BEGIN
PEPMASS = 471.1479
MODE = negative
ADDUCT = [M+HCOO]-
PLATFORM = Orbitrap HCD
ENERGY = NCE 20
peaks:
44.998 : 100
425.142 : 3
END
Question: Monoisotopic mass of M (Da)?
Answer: 426.1501
Question: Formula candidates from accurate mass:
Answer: C10H29ClFN8O3PS (+0.8 ppm), C24H26O5S (-0.9 ppm), C16H25ClF6N2O2 (-2.8 ppm); 108 CHNOPSFCl formulas within 5 ppm
Question: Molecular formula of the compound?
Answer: C24H26O5S
Question: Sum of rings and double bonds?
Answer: 12
Question: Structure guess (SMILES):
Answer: Cc1ccc(C2OC(CO)C(O)C(O)C2O)cc1Cc1ccc(-c2ccccc2)s1
